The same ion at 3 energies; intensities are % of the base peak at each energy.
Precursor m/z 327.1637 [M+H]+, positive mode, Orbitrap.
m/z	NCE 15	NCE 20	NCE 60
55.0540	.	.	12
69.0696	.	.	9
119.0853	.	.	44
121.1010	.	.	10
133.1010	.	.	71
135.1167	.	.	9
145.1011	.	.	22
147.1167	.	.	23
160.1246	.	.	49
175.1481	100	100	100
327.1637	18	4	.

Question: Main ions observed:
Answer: 175.1481 C13H19+; 160.1246 C12H16+; 147.1167 C11H15+; 145.1011 C11H13+; 121.1010 C9H13+; 119.0853 C9H11+; 55.0540 C4H7+
Question: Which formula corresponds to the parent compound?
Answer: C18H22N4S
Question: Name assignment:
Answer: 4-tert-butyl-2,6-dimethylbenzyl 9H-purin-6-yl sulfide
Question: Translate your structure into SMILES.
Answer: Cc1cc(C(C)(C)C)cc(C)c1CSc1ncnc2nc[nH]c12
